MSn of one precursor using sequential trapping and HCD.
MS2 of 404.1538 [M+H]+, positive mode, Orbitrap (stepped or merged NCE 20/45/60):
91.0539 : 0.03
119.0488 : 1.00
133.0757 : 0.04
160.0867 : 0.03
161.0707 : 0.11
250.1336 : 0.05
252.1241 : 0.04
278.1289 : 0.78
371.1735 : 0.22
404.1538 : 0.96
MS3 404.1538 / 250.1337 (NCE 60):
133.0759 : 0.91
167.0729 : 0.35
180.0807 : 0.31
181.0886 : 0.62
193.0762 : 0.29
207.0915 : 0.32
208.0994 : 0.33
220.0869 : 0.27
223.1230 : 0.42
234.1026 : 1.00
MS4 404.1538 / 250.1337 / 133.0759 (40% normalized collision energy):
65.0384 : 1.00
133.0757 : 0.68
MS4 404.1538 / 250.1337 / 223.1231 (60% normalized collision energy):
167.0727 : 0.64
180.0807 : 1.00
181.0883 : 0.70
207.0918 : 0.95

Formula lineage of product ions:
C22H22N5OS+, minus C6H6N2OS gives C16H16N3+, minus C8H7N gives C8H9N2+
C22H22N5OS+, minus C6H6N2OS gives C16H16N3+, minus CHN gives C15H15N2+
What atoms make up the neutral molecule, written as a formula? C22H21N5OS. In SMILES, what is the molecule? Cc1ccc(C(=O)Nc2ccc3c(c2)nc(CSc2nccc(C)n2)n3C)cc1.
